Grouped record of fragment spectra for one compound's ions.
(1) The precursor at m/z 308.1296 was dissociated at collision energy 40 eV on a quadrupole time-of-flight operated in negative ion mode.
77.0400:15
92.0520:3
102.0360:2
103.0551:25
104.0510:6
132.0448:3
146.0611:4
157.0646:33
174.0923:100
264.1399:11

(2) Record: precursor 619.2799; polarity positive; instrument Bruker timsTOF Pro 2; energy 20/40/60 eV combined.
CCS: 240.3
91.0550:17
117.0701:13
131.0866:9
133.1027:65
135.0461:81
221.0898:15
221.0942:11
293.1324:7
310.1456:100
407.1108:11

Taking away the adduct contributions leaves 309.1369 from 308.1296 as [M-H]-, 309.1363 from 619.2799 as [2M+H]+.
1. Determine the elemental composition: C19H19NO3
2. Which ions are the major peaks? from the [M-H]- precursor, 264.1399 C18H18NO-; 174.0923 C11H12NO-; 157.0646 C11H9O-; 103.0551 C8H7-; 77.0400 C6H5-
3. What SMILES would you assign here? O=C(CC1(c2ccccc2)CC1)NCc1cccc(C(=O)O)c1
